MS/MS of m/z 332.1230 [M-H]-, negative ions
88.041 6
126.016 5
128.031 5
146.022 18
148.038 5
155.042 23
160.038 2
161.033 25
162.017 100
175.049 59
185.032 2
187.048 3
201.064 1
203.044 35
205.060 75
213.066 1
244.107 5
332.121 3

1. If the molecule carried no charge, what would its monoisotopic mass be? 333.1300
2. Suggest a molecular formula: C14H18F3N3O3
3. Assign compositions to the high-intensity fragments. 205.060 C8H8F3N2O-, 203.044 C8H6F3N2O-, 175.049 C7H6F3N2-, 161.033 C6H4F3N2-, 155.042 C7H5F2N2-
4. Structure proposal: CN(CC(=O)O)CC1CN(c2cccc(C(F)(F)F)n2)CCO1
5. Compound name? 2-[methyl({4-[6-(trifluoromethyl)pyridin-2-yl]morpholin-2-yl}methyl)amino]acetic acid
6. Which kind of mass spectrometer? Bruker timsTOF Pro 2
7. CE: 40 eV
8. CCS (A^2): 175.3
